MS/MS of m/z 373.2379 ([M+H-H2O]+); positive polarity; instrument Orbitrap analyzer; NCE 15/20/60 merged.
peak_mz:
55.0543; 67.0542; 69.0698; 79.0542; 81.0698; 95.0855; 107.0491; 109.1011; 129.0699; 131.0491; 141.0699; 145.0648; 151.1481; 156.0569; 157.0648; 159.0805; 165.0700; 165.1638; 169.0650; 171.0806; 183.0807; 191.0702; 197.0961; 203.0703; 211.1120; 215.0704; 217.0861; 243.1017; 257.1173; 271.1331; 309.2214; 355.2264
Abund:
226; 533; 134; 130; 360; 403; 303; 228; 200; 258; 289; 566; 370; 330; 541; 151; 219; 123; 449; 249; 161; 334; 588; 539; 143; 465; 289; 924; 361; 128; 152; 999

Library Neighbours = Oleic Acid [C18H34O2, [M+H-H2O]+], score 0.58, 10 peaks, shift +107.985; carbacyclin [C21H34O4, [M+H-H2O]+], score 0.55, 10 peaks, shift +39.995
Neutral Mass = 390.2406
Candidate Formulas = C23H34O5 (+1.4 ppm), C16H31F5N4O (-1.6 ppm), C13H32F2N6O5 (+2.5 ppm), C21H31FN4O2 (-4.9 ppm); 20 CHNOPSFCl formulas within 5 ppm
Formula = C23H34O5
Fragments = 355.2264 C23H31O3+, 243.1017 C15H15O3+, 197.0961 C14H13O+
Neutral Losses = H2O (water) to 355.2264
Class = Benzenoids > Benzene and substituted derivatives > Phenoxyacetic acid derivatives
Name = Treprostinil
Smiles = CCCCCC(O)CCC1C(O)CC2Cc3c(cccc3OCC(=O)O)CC21
